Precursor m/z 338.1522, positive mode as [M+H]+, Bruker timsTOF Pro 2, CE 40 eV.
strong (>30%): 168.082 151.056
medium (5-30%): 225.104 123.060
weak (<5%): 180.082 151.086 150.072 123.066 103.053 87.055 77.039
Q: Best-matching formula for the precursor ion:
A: C16H21FN3O4+
Q: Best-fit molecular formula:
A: C16H20FN3O4
Q: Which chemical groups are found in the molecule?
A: amide; urea; benzene ring; aryl fluoride
Q: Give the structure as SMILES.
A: O=C(CNC(=O)NC1CC1)NCCc1cc(F)cc2c1OCOC2
Q: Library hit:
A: 2-[(cyclopropylcarbamoyl)amino]-N-[2-(6-fluoro-2,4-dihydro-1,3-benzodioxin-8-yl)ethyl]acetamide
